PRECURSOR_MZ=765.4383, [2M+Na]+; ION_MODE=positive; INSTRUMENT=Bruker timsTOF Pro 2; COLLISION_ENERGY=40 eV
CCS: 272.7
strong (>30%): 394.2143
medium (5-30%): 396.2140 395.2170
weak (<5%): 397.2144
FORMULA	C18H33N3O3S
